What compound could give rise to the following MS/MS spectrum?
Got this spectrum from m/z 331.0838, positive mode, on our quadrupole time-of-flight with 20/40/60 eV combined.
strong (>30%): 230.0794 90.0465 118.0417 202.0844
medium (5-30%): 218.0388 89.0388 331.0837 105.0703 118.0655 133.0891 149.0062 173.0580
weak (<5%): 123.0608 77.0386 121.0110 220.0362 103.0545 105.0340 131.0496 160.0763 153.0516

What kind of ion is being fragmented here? [M+H]+. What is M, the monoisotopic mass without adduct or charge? 330.0762. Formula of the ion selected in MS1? C13H14F3N4OS+. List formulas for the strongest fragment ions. 230.0794 C11H11F3NO+, 218.0388 C10H8N3OS+, 202.0844 C10H11F3N+, 118.0655 C8H8N+, 89.0388 C7H5+. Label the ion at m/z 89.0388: C7H5+. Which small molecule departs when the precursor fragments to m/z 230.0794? C2H3N3S. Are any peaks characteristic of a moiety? 77.0386 = phenyl. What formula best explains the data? C13H13F3N4OS. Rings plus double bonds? 8. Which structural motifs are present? amide, thioether, benzene ring, trifluoromethyl. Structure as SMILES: C(N(C)C(=O)c1ccc(CSc2nnc[nH]2)cc1)C(F)(F)F. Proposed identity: N-methyl-4-[(4H-1,2,4-triazol-3-ylsulfanyl)methyl]-N-(2,2,2-trifluoroethyl)benzamide.
